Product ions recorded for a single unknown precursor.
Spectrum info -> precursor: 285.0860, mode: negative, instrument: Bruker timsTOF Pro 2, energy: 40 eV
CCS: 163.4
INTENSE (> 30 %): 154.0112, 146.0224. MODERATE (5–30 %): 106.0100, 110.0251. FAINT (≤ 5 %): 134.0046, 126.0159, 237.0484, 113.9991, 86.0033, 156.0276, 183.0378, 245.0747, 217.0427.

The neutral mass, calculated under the [M-H]- assumption, is 285.0860 + 1.0073 = 286.0933 Da.
formula_candidates=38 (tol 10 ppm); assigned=C13H13F3N2O2; error=+1.3 ppm; rdbe=7
Consistent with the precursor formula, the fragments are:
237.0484 C11H7F2N2O2-, loss of C2H5F
154.0112 C7H2F2NO-, loss of C6H10FNO
146.0224 C6H3F3N-, loss of C7H9NO2
134.0046 C7HFNO-, loss of C6H11F2NO
126.0159 C6H2F2N-, loss of C7H10FNO2
110.0251 C5H4NO2-, loss of C8H8F3N
106.0100 C6HFN-, loss of C7H11F2NO2
Compound: O=C(CNC(=O)C1CCC1)Nc1ccc(F)c(F)c1F; Formula: C13H13F3N2O2
